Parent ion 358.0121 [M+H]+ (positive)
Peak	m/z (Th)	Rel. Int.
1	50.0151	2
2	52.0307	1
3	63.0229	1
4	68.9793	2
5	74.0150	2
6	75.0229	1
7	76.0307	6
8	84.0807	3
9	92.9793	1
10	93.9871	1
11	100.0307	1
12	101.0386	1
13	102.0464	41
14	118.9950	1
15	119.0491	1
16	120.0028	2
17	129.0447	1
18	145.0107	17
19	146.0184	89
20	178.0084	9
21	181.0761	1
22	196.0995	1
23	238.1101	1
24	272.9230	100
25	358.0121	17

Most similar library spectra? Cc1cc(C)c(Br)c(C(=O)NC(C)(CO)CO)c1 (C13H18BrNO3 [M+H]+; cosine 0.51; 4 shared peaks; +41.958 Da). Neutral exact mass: 357.0048. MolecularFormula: C14H16INS. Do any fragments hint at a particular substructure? 84.0807 = tetrahydropyridinium (piperidine type). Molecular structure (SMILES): Ic1ccc2scc(CN3CCCCC3)c2c1. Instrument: Orbitrap ID-X, MSn scans merged into one pseudo-MS2. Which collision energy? stepped or merged NCE 20/30/40/60.
